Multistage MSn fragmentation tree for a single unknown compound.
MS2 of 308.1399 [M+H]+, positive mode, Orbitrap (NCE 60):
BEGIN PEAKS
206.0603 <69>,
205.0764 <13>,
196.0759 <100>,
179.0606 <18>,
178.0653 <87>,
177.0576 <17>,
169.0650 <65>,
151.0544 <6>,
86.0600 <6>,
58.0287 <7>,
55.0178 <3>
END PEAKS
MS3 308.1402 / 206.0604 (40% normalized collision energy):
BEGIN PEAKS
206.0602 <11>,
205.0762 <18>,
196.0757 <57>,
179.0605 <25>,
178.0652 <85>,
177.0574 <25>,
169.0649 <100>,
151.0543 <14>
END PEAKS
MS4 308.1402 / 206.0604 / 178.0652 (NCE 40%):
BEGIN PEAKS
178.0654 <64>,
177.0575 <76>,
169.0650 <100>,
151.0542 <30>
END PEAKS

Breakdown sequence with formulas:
C18H18N3O2+, minus C4H10N2O gives C14H8NO+, minus CO gives C13H8N+
formula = C18H17N3O2
smiles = c1(C(=O)NCCC(=O)NC)ccccc1-c1ccccc1C#N
